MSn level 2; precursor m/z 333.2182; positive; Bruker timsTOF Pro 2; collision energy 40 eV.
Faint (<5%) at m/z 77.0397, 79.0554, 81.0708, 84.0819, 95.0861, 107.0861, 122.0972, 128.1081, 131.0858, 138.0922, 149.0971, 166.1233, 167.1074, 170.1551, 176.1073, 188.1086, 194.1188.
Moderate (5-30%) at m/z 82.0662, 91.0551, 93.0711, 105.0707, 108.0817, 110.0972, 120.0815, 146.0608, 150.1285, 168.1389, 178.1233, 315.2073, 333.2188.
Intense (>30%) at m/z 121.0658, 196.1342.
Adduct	[M+H]+
Neutral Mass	332.2100
Formula	C19H28N2O3
Smiles	O=C(NCc1cccc(CO)c1)C1CCOC1CC1CCNCC1
